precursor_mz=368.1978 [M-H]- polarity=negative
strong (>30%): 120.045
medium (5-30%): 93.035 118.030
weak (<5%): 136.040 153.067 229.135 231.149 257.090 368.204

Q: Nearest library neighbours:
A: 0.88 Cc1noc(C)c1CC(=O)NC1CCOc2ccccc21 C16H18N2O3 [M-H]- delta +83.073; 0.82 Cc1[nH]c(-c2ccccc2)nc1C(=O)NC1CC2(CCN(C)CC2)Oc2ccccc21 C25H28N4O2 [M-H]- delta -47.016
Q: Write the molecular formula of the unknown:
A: C21H27N3O3
Q: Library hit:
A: 2-(3,5-dimethyl-1,2-oxazol-4-yl)-N-{1'-methyl-3,4-dihydrospiro[1-benzopyran-2,4'-piperidin]-4-yl}acetamide
Q: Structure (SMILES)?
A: Cc1noc(C)c1CC(=O)NC1CC2(CCN(C)CC2)Oc2ccccc21
Q: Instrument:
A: Bruker timsTOF Pro 2
Q: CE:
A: 40 eV
Q: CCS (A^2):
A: 204.0
